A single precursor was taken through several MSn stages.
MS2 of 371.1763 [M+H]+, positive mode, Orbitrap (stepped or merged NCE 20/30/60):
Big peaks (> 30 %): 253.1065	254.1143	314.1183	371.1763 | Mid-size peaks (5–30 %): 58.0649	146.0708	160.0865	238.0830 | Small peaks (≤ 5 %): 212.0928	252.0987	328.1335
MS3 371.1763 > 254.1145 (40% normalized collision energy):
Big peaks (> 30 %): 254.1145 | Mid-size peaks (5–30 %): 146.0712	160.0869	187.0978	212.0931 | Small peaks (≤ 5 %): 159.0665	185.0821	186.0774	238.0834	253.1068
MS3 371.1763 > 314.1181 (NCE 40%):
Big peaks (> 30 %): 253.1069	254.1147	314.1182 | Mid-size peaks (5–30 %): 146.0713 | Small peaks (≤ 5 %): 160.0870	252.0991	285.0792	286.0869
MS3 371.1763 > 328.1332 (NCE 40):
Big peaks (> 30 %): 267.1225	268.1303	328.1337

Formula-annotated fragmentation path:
C17H23N8S+ -(C5H11NS)-> C12H12N7+
C17H23N8S+ -(C3H7N)-> C14H16N7S+
C17H23N8S+ -(C2H5N)-> C15H18N7S+
Composition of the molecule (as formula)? C17H22N8S. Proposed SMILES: CCSc1nc2ncc(-c3ccnc(N4CCN(C)CC4)n3)c(C)n2n1.
